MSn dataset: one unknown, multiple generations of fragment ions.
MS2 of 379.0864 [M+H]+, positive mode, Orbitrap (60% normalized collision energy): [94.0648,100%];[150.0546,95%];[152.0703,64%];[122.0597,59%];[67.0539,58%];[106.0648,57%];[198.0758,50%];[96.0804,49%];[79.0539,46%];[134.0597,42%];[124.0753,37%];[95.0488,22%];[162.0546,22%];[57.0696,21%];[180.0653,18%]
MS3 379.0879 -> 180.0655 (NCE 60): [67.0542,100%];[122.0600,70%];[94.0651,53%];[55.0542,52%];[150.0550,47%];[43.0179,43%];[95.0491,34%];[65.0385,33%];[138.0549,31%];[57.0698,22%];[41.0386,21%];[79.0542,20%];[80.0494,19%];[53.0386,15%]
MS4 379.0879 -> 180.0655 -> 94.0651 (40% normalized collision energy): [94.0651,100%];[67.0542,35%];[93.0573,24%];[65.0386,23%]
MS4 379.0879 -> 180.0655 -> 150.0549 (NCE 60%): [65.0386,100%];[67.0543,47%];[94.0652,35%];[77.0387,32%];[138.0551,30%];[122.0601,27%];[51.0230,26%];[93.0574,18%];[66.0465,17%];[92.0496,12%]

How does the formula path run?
C18H20ClN2O3S+ -(C9H10ClNS)-> C9H10NO3+ -(C3H2O3)-> C6H8N+
C18H20ClN2O3S+ -(C9H10ClNS)-> C9H10NO3+ -(CH2O)-> C8H8NO2+
Formula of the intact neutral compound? C18H19ClN2O3S. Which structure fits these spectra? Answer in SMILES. O=C(c1coc(C2CCOCC2)n1)N1CCCSc2ccc(Cl)cc21.
